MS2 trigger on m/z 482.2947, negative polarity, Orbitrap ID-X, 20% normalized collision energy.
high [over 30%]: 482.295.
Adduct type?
[M-H]-
Formulas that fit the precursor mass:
C26H45NO5S (+0.3 ppm), C18H40F2N9O2P (+1.9 ppm), C27H38FN5O2 (+2.1 ppm); 35 CHNOPSFCl formulas within 5 ppm
Which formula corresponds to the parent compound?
C26H45NO5S
